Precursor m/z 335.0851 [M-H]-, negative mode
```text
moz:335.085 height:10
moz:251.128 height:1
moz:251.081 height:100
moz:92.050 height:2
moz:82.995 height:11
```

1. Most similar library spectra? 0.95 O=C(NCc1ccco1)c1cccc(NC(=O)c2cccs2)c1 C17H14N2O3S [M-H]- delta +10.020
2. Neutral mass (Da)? 336.0932
3. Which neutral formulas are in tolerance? C19H16N2O2S (-2.6 ppm), C10H18FN6O2PS (-2.9 ppm), C12H21N2O5PS (+4.5 ppm); 48 CHNOPSFCl formulas within 5 ppm
4. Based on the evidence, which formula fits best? C19H16N2O2S
5. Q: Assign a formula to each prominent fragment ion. 251.081 C15H11N2O2-, 82.995 C4H3S-
6. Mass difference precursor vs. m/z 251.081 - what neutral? C4H4S
7. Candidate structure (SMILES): Cc1cccc(NC(=O)c2cccc(NC(=O)c3cccs3)c2)c1
8. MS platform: Orbitrap ID-X
9. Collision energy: NCE 30%
